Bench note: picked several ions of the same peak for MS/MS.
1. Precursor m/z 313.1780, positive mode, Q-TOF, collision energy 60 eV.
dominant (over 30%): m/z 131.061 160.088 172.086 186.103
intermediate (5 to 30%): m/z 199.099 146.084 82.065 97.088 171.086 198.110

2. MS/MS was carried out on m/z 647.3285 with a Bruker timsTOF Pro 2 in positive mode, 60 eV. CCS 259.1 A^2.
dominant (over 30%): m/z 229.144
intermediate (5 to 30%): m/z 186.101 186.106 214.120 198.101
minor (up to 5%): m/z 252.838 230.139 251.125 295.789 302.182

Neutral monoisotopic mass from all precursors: 312.1707 from 313.1780 as [M+H]+; 312.1696 from 647.3285 as [2M+Na]+.
{"formula": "C16H20N6O", "fragments": "from the [2M+Na]+ precursor, 229.144 C13H17N4+, 198.101 C10H13N3Na+", "smiles": "Cc1cc(C)c(C#N)c(N2CCN(C)C(c3nc(C)no3)C2)n1", "name": "4,6-dimethyl-2-[4-methyl-3-(3-methyl-1,2,4-oxadiazol-5-yl)piperazin-1-yl]pyridine-3-carbonitrile"}
